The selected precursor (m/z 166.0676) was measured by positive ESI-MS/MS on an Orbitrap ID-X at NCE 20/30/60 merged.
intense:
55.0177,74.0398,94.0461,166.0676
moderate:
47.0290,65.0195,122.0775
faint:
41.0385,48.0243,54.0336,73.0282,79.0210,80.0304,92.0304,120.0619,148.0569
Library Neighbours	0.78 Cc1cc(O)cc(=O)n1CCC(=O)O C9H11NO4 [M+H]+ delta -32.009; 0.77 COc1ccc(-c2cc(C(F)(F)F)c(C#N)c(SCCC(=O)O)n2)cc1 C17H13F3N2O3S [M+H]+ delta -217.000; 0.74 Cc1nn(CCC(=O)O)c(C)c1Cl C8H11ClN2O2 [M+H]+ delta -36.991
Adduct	[M+H]+
Candidate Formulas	C6H9F2NO2 (+1.1 ppm)
Formula	C6H9F2NO2
Fragments	94.0461 C3H6F2N+; 74.0398 C3H5FN+; 55.0177 C3H3O+
Smiles	O=C(O)C1CN(CC(F)F)C1
